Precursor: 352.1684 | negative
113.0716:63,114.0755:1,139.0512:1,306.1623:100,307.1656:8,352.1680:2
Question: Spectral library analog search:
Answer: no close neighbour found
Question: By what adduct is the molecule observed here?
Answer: [M+HCOO]-
Question: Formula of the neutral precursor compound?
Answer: C16H22FN3O2
Question: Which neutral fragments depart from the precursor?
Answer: CH2O2 (formic acid from the adduct) to 306.1623
Question: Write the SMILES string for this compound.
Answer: CC(C)(CNC(=O)NCC(=O)NC1CC1)c1ccc(F)cc1
Question: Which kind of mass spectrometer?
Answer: Bruker timsTOF Pro 2
Question: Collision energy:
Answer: 20 eV
Question: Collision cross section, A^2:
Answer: 185.0
